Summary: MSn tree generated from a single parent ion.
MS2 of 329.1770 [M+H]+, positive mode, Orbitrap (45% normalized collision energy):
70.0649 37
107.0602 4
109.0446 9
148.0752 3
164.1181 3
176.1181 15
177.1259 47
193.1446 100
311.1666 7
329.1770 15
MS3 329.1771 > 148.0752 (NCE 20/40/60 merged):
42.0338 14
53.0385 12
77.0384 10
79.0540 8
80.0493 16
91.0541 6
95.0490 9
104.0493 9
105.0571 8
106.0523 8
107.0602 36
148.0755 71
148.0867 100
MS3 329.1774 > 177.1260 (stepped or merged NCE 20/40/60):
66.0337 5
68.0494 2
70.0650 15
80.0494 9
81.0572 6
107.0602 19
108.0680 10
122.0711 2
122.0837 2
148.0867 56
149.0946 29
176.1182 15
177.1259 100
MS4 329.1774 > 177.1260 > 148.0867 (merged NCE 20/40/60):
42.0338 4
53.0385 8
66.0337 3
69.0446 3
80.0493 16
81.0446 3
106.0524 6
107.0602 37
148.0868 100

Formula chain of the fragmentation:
C18H22FN4O+ -(C9H12FN3)-> C9H10NO+
C18H22FN4O+ -(C8H7FNO)-> C10H15N3+ -(C2H5)-> C8H10N3+
1. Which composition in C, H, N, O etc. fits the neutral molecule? C18H21FN4O
2. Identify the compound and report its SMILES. Cc1cc(N2CCCC2)nc(CNC(=O)Cc2ccc(F)cc2)n1
